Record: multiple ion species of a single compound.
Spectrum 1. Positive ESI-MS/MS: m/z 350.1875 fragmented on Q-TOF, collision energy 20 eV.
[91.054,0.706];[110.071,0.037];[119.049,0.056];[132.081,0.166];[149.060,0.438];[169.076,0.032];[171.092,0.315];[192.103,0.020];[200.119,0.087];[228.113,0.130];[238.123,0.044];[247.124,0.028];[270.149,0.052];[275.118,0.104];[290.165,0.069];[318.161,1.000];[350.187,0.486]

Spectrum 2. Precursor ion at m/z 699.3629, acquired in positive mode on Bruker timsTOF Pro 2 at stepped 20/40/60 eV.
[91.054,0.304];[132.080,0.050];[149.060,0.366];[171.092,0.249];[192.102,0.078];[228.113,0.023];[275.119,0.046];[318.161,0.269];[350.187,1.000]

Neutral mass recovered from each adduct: 349.1802 from 350.1875 as [M+H]+; 349.1778 from 699.3629 as [2M+H]+.
Which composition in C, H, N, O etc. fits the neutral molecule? C21H23N3O2. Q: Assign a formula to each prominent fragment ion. from the [2M+H]+ precursor, 350.187 C21H24N3O2+; 318.161 C20H20N3O+; 171.092 C11H11N2+; 149.060 C9H9O2+; 91.054 C7H7+. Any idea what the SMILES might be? COCc1ccc(C(=O)N(C)Cc2cnn(Cc3ccccc3)c2)cc1.
